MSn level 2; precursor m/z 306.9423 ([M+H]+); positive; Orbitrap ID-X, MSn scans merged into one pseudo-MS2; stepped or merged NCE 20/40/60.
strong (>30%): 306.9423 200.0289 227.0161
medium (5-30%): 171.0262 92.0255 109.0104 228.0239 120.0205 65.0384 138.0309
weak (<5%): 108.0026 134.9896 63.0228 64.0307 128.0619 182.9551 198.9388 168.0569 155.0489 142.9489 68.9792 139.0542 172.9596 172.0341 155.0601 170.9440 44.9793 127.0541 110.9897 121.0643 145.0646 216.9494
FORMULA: C13H7BrO2S
FRAGMENTS: 228.0239 C13H8O2S+; 227.0161 C13H7O2S+; 200.0289 C12H8OS+
NEUTRAL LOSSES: Br (a bromine radical) to 228.0239, BrH (hydrogen bromide) to 227.0161
RDBE: 10
SMILES: O=c1cc(-c2cccs2)oc2ccc(Br)cc12
